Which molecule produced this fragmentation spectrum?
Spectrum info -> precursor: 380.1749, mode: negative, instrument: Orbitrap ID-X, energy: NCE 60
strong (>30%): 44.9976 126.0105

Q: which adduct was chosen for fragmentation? [M+HCOO]-. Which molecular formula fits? C18H26ClN3O. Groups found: tertiary amine, urea, benzene ring, piperidine, aryl chloride. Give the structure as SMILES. O=C(NCC1CCN(C2CCCC2)CC1)Nc1ccccc1Cl.
